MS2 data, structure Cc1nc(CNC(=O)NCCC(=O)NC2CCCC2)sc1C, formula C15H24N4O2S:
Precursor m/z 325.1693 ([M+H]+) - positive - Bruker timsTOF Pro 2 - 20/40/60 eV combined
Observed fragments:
325.1697   6
240.0807   3
183.1134   8
169.0435   25
157.1339   58
143.0639   19
140.1075   5
128.0332   5
126.0375   100
115.0507   4
86.0962   5
86.0182   13
85.0101   4
70.9947   3
Ion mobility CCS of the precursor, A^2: 181.8
